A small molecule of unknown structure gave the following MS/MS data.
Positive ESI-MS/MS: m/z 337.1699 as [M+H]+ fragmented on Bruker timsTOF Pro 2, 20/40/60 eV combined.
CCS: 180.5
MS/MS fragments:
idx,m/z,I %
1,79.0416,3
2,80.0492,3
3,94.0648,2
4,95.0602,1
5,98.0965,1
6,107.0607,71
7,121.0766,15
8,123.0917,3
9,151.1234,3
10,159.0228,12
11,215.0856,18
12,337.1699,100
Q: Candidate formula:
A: C16H24N4O2S
Q: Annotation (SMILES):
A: CCN(c1ccncc1)S(=O)(=O)c1c(C)nn(CC(C)C)c1C
Q: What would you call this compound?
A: N-ethyl-3,5-dimethyl-1-(2-methylpropyl)-N-(pyridin-4-yl)-1H-pyrazole-4-sulfonamide
